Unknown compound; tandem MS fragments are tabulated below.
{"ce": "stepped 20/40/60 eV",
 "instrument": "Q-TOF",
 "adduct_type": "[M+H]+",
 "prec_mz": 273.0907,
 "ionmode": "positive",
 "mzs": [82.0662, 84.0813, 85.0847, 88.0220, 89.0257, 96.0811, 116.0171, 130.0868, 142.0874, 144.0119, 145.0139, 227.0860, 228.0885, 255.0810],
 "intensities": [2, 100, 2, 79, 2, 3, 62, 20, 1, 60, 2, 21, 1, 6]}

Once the [M+H]+ adduct is accounted for, M = 273.0907 - 1.0073 = 272.0834 Da.
For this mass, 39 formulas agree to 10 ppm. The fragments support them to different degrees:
C11H16N2O4S +1.3 ppm, 97%
C9H18F2N2OS2 +2.1 ppm, 69%
C8H17FN2O5S -2.9 ppm, 73%
C6H17ClN6O2S +4.4 ppm, 73%
C9H13FN6OS -7.8 ppm, 67%
Fragments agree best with C11H16N2O4S, which has 5 rings plus double bonds and a +1.3 ppm error.
The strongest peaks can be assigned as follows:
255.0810 C11H15N2O3S+, loss of water (H2O)
227.0860 C10H15N2O2S+, loss of formic acid (or H2O + CO) (CH2O2)
144.0119 C5H6NO2S+, loss of C6H11NO2
130.0868 C6H12NO2+, loss of C5H5NO2S
116.0171 C4H6NOS+, loss of C7H11NO3
88.0220 C3H6NS+, loss of C8H11NO4
84.0813 C5H10N+, loss of C6H7NO4S
The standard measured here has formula C11H16N2O4S and structure C1SCC(=O)N1CC(=O)N1CCCC1(C)C(=O)O.
